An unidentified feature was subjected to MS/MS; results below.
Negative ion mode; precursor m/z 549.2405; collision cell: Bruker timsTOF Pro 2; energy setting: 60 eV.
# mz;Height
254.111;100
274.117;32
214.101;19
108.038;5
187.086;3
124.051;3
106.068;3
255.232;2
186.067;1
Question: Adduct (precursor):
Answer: [2M-H]-
Question: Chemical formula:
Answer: C12H16F3N3O
Question: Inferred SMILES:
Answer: Cc1c[nH]nc1C(=O)N1CCC(CC(F)(F)F)CC1
Question: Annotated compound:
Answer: 1-(4-methyl-1H-pyrazole-3-carbonyl)-4-(2,2,2-trifluoroethyl)piperidine
